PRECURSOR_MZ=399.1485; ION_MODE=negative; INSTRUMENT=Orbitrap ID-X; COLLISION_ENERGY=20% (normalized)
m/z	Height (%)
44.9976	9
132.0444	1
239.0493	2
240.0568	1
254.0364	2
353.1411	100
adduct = [M+HCOO]-
neutral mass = 354.1499
candidate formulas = C21H23ClN2O (+1.1 ppm), C20H28Cl2O (-4.0 ppm), C19H27FOS2 (+4.4 ppm); 36 CHNOPSFCl formulas within 5 ppm
formula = C21H23ClN2O
precursor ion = C22H24ClN2O3-
class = Organoheterocyclic compounds > Indoles and derivatives > Indoles
smiles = CC(C)CC(=O)NCC(c1ccccc1Cl)c1c[nH]c2ccccc12
